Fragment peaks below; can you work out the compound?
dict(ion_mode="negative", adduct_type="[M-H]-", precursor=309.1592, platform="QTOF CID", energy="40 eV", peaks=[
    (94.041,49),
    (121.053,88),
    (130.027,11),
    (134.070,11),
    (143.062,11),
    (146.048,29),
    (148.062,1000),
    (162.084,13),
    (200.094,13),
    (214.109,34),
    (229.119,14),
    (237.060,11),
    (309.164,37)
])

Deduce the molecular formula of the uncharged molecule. C15H18N8. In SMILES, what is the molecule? Cn1ncc2c(NCC3CCCN3c3cccnn3)ncnc21.
